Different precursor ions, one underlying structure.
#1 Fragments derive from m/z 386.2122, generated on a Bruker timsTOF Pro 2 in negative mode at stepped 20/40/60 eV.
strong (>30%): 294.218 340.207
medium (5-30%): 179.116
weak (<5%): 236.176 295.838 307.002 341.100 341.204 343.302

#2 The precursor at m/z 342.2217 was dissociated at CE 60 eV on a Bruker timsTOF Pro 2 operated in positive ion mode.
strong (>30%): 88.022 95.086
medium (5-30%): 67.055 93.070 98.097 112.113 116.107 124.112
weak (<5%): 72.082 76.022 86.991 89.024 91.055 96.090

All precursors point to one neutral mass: 341.2140 from 386.2122 as [M+HCOO]-, 341.2144 from 342.2217 as [M+H]+.
{"formula": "C17H31N3O2S", "fragments": "from the [M+HCOO]- precursor, 340.207 C17H30N3O2S-, 294.218 C16H28N3O2-, 236.176 C13H22N3O-", "smiles": "CC1(C)CN(C2(CNC(=O)C3CSCN3)CCCCC2)CCO1"}
